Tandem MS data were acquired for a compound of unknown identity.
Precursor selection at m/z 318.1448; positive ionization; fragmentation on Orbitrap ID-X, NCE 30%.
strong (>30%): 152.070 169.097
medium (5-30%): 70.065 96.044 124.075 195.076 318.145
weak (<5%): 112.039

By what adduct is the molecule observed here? [M+H]+
What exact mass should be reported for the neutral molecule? 317.1376
Write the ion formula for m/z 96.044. C5H6NO+
Characteristic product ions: 70.065 = pyrrolinium (proline/pyrrolidine immonium)
What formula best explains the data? C16H19N3O4
What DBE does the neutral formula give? 9
Give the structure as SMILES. COc1ccc(NC(=O)N2CC(CN3C(=O)CCC3=O)C2)cc1
